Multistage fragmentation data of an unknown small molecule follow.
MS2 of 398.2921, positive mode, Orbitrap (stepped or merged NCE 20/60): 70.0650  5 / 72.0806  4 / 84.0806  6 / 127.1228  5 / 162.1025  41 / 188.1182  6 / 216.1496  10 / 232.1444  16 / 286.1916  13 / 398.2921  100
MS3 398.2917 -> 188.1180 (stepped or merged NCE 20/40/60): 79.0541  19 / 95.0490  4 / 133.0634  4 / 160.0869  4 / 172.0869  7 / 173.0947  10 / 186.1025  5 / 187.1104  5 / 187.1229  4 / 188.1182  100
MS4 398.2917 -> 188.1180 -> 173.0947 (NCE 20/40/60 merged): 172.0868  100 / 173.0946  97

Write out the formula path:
C23H36N5O+ -(C12H22N2O)-> C11H14N3+ -(CH3)-> C10H11N3+
{"adduct": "[M+H]+", "formula": "C23H35N5O", "smiles": "CCN1CCN(CC#CCOC2CCN(c3ncnc4c3CCCC4)CC2)CC1"}
